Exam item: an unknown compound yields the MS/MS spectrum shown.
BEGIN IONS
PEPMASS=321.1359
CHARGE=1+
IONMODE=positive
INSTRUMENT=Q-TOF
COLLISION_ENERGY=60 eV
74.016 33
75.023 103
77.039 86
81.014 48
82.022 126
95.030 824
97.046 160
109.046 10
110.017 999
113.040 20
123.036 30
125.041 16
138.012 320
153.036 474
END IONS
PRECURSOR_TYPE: [M+H]+
What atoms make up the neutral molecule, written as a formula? C15H17FN4O3
Structural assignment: COc1ccc(F)cc1C(=O)N1CCC(O)(Cn2ccnn2)C1
So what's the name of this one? 1-(5-fluoro-2-methoxybenzoyl)-3-[(1H-1,2,3-triazol-1-yl)methyl]pyrrolidin-3-ol
